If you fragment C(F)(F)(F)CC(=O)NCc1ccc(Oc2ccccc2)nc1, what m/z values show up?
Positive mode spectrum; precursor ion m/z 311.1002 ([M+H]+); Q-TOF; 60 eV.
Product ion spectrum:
M/Z & rel. int. & assignment \\
77.0389 & 77 & C6H5+ \\
78.0341 & 28 & C5H4N+ \\
78.0463 & 37 & C6H6+ \\
80.0496 & 100 & C5H6N+ \\
90.0158 & 36 & C3H2F2N+ \\
108.0452 & 89 &  \\
110.0217 & 47 & C3H3F3N+ \\
128.0628 & 35 &  \\
154.0656 & 25 & C11H8N+ \\
156.0815 & 50 &  \\
184.0759 & 39 & C12H10NO+ \\
185.0840 & 45 & C12H11NO+ \\
Ion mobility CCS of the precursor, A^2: 168.6
